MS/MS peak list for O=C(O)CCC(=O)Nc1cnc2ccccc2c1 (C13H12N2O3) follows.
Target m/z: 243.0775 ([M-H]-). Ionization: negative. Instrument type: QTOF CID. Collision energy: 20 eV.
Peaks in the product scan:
99.0092;38 = C4H3O3-,
143.0618;100 = C9H7N2-,
199.0884;36 = C12H11N2O-,
225.0660;6 = C13H9N2O2-
Ion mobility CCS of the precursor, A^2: 155.7
